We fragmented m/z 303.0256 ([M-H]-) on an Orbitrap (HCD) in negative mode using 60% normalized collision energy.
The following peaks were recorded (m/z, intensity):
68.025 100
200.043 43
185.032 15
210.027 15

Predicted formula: C11H8ClF3N4O. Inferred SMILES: O=C(CCl)Nc1cc(C(F)(F)F)ccc1-n1cncn1. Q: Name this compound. 2-chloro-N-[2-(1H-1,2,4-triazol-1-yl)-5-(trifluoromethyl)phenyl]acetamide.
